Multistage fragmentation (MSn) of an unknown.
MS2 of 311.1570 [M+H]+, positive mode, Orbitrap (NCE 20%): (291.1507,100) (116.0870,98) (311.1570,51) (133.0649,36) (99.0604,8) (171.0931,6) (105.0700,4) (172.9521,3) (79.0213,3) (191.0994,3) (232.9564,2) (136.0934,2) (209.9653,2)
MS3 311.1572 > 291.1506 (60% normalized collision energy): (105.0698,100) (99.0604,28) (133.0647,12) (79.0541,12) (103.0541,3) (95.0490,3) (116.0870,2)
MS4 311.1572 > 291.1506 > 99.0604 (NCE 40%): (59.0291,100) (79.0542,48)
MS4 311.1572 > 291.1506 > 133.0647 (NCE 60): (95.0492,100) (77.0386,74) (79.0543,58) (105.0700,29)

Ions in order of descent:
C16H21F2N2O2+ -(FH)-> C16H20FN2O2+ -(C10H12N2O2)-> C6H8F+
C16H21F2N2O2+ -(FH)-> C16H20FN2O2+ -(C7H11FN2O)-> C9H9O+
{"formula": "C16H20F2N2O2", "smiles": "C1(F)(F)CCC(NC(=O)NCc2ccc3c(c2)COC3)CC1"}
